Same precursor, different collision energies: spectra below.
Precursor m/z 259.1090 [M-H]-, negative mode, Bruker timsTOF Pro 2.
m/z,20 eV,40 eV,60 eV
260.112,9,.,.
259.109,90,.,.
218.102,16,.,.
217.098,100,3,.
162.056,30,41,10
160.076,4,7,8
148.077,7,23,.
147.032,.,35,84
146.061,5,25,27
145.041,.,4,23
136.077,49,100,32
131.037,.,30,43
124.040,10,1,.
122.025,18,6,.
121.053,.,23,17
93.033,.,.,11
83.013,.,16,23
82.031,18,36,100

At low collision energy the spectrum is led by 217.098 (C12H13N2O2-); at high energy, 82.031 (C4H4NO-) takes over.
{"fragments": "217.098 C12H13N2O2-; 162.056 C9H8NO2-; 148.077 C9H10NO-; 147.032 C8H5NO2-; 146.061 C9H8NO-; 136.077 C8H10NO-; 131.037 C8H5NO-; 122.025 C6H4NO2-", "formula": "C14H16N2O3", "smiles": "c1(CC(=O)Nc2cc(CC)ccc2O)cc(C)on1"}
